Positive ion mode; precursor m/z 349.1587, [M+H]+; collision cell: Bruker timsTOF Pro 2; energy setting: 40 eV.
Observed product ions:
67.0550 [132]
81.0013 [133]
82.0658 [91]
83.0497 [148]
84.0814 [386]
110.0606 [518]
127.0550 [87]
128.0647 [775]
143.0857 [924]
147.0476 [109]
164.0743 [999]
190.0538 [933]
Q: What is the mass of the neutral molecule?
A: 348.1508
Q: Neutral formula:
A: C18H24N2O3S
Q: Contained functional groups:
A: urea; benzene ring; pyrrolidine
Q: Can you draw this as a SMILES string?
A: C12Cc3ccccc3C1C2CNC(=O)N1CCC(CS(C)(=O)=O)C1
